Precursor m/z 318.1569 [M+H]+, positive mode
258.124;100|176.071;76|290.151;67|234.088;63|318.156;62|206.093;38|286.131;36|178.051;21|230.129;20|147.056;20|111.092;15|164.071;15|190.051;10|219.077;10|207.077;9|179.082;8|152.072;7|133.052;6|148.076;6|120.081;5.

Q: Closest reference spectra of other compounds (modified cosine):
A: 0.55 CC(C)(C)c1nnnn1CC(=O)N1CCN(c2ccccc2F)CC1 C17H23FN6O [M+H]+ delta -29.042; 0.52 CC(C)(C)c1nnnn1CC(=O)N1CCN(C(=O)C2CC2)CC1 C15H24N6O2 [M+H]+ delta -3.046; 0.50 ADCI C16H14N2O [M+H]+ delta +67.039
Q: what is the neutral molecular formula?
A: C15H19N5O3
Q: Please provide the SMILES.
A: COC(=O)c1ccc(NC(=O)Cn2nnnc2C(C)(C)C)cc1
Q: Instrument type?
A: Bruker timsTOF Pro 2
Q: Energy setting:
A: 20 eV
Q: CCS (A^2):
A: 186.3
